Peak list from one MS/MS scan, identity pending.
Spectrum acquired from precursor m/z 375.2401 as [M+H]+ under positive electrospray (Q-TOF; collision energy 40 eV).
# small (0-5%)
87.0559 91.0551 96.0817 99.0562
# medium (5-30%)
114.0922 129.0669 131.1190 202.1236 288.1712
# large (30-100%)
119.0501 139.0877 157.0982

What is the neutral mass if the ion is [M+H]+? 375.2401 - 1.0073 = 374.2328 Da.
Against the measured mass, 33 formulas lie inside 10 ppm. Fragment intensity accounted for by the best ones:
C17H31FN4O4 -0.3 ppm, 100%
C20H30N4O3 +2.8 ppm, 100%
C13H27FN10O2 +6.9 ppm, 100%
Rather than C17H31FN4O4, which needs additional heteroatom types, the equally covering C20H30N4O3 is selected (+2.8 ppm, RDBE 8).
Fragments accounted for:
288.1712 C16H22N3O2+, loss of C4H9NO
202.1236 C13H16NO+, loss of C7H15N3O2
157.0982 C7H13N2O2+, loss of C13H18N2O
139.0877 C7H11N2O+, loss of C13H20N2O2
131.1190 C6H15N2O+, loss of C14H16N2O2
119.0501 C8H7O+, loss of C12H24N4O2
114.0922 C6H12NO+, loss of C14H19N3O2
Putative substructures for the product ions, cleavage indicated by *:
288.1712 *CCNC(=O)NC1CCN(C(=O)c2ccc(C)cc2)CC1
202.1236 *C1CCN(C(=O)c2ccc(C)cc2)CC1
157.0982 *C(=O)NCCN1CCC(O)C1
139.0877 *C(=O)NCCN1CCC(*)C1
Compound: Cc1ccc(C(=O)N2CCC(NC(=O)NCCN3CCC(O)C3)CC2)cc1; Formula: C20H30N4O3
